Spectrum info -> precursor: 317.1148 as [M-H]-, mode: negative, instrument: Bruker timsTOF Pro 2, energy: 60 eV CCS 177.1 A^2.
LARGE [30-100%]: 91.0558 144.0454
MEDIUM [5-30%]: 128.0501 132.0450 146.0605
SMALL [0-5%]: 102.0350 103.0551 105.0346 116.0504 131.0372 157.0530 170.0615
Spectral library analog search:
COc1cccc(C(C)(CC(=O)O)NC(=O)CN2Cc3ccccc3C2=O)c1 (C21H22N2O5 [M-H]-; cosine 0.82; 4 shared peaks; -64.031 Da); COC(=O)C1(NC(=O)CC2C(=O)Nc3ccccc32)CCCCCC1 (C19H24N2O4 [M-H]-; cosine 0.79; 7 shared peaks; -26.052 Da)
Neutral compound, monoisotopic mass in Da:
318.1216
Possible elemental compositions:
C12H14F4N6 (+1.5 ppm), C16H18N2O5 (+1.6 ppm), C19H23ClS (+3.7 ppm), C15H19N4O2P (-7.8 ppm); 57 CHNOPSFCl formulas within 10 ppm
Which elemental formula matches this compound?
C16H18N2O5
Number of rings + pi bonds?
9
Predicted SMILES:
O=C(O)CC1CN(C(=O)CN2Cc3ccccc3C2=O)CCO1
